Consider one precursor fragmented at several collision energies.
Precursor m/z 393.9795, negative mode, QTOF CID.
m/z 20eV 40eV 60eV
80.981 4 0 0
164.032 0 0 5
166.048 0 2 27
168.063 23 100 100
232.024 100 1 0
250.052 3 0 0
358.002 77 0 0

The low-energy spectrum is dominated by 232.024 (C9H8F2NO2S-), the high-energy spectrum by 168.063 (C9H8F2N-).
Adduct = [M+Cl]-
Formula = C14H11F2NO4S2
Smiles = C1CCc2c(F)cc(F)cc2N1S(=O)(=O)c1cc(C(=O)O)cs1
